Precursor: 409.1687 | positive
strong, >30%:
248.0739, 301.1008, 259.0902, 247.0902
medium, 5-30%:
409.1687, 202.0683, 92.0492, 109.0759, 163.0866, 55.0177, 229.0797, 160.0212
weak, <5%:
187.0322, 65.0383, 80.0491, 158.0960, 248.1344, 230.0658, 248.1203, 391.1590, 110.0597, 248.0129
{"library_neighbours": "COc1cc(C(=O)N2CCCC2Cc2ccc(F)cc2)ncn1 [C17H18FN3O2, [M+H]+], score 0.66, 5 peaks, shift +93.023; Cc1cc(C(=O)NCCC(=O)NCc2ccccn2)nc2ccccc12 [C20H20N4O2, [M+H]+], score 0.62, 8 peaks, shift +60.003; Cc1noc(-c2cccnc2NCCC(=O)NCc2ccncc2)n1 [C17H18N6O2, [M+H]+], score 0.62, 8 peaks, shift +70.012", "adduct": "[M+H]+", "neutral_mass": "408.1620", "formula": "C22H24N4O2S", "smiles": "CC(C)c1ccc(-c2nc(C(=O)NCCC(=O)NCc3cccnc3)cs2)cc1", "instrument": "Orbitrap ID-X", "collision_energy": "NCE 20/30/60 merged"}
